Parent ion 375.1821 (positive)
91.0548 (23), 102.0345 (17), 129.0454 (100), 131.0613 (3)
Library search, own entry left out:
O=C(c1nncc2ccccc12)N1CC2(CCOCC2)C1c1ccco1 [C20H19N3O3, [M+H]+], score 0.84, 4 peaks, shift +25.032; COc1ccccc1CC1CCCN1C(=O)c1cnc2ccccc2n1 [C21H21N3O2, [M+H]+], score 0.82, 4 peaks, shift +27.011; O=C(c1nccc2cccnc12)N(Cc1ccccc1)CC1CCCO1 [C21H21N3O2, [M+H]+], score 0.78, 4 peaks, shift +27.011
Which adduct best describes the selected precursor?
[M+H]+
Neutral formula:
C22H22N4O2
Marker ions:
91.0548 = benzyl/tropylium
Elucidated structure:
O=C(NCc1ccccc1)C1CCN(C(=O)c2cnc3ccccc3n2)CC1
Instrument:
Bruker timsTOF Pro 2
Energy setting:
60 eV
CCS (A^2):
183.8
